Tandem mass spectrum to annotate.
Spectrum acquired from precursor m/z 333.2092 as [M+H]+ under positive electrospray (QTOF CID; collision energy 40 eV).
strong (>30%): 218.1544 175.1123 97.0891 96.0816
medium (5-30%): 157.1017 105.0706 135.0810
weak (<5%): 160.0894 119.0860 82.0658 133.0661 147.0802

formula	C18H25FN4O
smiles	Cc1cccc(C)c1OC1CCN(Cc2ncnn2CCF)CC1
